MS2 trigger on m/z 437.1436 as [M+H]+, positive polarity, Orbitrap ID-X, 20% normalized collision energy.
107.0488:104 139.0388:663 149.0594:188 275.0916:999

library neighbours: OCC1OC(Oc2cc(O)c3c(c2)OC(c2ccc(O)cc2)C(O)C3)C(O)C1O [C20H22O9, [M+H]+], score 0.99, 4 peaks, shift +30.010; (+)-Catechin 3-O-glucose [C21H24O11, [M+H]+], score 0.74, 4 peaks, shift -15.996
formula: C21H24O10
fragments: 275.0916 C15H15O5+; 149.0594 C9H9O2+; 139.0388 C7H7O3+
rdbe: 10
class: Phenylpropanoids and polyketides > Flavonoids > Flavonoid glycosides
groups: phenol, alcohol, glycoside, benzene ring
smiles: OCC1OC(Oc2cc(O)c3c(c2)OC(c2ccc(O)cc2)C(O)C3)C(O)C(O)C1O
reported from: Wisteria floribunda
